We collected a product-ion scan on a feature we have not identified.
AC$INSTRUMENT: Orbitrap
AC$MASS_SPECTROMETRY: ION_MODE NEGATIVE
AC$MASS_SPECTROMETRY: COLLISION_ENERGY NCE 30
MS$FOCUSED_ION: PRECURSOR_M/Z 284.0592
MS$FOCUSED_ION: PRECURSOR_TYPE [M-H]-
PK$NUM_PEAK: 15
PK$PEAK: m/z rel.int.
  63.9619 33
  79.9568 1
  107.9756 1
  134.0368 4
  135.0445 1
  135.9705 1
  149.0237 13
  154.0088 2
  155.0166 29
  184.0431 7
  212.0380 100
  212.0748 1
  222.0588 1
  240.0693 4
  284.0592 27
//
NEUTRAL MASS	285.0671
PRECURSOR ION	C12H14NO5S-
FRAGMENTS	240.0693 C11H14NO3S-; 212.0380 C9H10NO3S-; 184.0431 C8H10NO2S-; 155.0166 C7H7O2S-; 63.9619 O2S-
NEUTRAL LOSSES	CO2 (carbon dioxide) to 240.0693
FORMULA	C12H15NO5S
RDBE	6
GROUPS	carboxylic acid, alcohol, sulfonamide, benzene ring, pyrrolidine
SMILES	O=C(O)c1cccc(CS(=O)(=O)N2CCC(O)C2)c1
